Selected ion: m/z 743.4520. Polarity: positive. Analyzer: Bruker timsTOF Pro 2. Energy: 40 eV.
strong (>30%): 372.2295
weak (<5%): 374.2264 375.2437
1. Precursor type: [2M+H]+
2. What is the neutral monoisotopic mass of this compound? 371.2209
3. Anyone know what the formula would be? C21H29N3O3
4. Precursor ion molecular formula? C42H59N6O6+
